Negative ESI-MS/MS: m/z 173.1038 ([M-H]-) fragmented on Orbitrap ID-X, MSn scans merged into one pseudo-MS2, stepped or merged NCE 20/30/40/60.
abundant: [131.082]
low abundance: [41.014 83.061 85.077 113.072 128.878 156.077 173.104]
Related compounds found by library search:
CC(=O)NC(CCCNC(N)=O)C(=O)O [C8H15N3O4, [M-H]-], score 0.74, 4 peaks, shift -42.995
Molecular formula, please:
C6H14N4O2
What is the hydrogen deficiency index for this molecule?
2
Which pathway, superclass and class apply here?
Amino acids and Peptides; Small peptides; Aminoacids
What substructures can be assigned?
carboxylic acid; primary amine; guanidine
SMILES:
NC(N)=NCCCC(N)C(=O)O
Assigned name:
Arginine
What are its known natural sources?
Caenorhabditis elegans, Streptomyces clavuligerus and others
